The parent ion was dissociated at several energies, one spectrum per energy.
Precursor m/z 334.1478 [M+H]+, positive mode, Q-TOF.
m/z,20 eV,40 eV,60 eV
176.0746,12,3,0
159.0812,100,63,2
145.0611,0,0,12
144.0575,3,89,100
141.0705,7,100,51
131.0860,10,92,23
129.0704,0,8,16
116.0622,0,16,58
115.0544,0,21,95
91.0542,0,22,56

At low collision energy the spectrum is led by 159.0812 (C11H11O+); at high energy, 144.0575 (C10H8O+) takes over.
Fragments: 176.0746 C7H14NO2S+; 159.0812 C11H11O+; 144.0575 C10H8O+; 141.0705 C11H9+; 131.0860 C10H11+; 129.0704 C10H9+; 116.0622 C9H8+; 115.0544 C9H7+
Formula: C18H23NO3S
Smiles: O=C(C1CC1c1cccc(C)c1)N(CC=C)C1CCS(=O)(=O)C1
